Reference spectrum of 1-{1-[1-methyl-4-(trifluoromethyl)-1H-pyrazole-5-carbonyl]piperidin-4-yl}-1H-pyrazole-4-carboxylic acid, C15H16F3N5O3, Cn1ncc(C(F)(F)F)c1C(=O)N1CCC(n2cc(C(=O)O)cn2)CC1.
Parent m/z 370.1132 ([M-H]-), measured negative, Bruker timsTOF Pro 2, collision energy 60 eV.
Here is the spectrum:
67.0304 8 C3H3N2-
82.0103 6
88.0002 13
102.0161 100
106.9979 8
122.0214 78
135.0171 17 C4H2F3N2-
CCS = 190.4
